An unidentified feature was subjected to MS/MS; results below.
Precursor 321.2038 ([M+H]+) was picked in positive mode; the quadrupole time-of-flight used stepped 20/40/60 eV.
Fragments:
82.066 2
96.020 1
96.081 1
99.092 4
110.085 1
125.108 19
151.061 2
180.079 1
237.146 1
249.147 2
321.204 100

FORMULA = C15H24N6O2
SMILES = C(NC(=O)c1cn(C2CCOCC2)nn1)C1CN2CCN1CC2
NAME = N-({1,4-diazabicyclo[2.2.2]octan-2-yl}methyl)-1-(oxan-4-yl)-1H-1,2,3-triazole-4-carboxamide
